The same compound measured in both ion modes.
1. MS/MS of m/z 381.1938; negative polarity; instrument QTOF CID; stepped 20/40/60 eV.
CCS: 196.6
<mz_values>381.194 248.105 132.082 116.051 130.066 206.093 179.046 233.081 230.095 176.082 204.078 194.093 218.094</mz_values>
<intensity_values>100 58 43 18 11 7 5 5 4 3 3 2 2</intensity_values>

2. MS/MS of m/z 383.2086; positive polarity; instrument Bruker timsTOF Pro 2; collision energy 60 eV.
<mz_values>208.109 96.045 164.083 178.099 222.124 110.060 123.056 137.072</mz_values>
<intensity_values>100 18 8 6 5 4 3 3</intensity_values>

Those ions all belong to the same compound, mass 382.2011 from 381.1938 as [M-H]-; 382.2013 from 383.2086 as [M+H]+.
1. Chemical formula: C21H26N4O3
2. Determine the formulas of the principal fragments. from the [M-H]- precursor, 248.105 C12H14N3O3-, 206.093 C10H12N3O2-, 132.082 C9H10N-, 130.066 C9H8N-, 116.051 C8H6N-
3. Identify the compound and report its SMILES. Cc1nc(N2CCOCC2)[nH]c(=O)c1CCC(=O)N1c2ccccc2CC1C
